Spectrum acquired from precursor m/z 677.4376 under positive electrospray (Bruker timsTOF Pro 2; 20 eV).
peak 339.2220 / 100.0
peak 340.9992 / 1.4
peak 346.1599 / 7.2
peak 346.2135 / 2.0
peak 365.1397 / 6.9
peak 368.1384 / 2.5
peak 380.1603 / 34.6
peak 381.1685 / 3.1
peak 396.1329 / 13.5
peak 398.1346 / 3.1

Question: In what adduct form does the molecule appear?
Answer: [2M+H]+
Question: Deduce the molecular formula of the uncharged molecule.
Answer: C17H30N4OS
Question: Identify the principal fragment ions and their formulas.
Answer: 339.2220 C17H31N4OS+
